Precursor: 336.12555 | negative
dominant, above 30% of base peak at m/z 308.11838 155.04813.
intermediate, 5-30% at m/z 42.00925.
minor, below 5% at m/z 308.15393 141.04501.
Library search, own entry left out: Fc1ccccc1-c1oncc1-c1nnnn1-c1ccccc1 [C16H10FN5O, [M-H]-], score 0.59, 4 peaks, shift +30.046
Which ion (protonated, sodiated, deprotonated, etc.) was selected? [M-H]-
Top-ranked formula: C21H15N5
Elemental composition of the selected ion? C21H14N5-
Double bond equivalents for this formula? 17
Identify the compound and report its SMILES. c1ccc(-c2ccc(-n3nnnc3-c3c[nH]c4ccccc34)cc2)cc1
MS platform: Orbitrap ID-X
Which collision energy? NCE 30
